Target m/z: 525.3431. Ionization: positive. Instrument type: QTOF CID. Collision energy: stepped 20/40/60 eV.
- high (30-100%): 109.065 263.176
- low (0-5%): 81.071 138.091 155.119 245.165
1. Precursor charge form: [2M+H]+
2. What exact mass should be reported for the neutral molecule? 262.1681
3. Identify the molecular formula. C15H22N2O2
4. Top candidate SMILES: O=C1CCC(NC(=O)C2C3CCCC32)C2(CCC2)N1
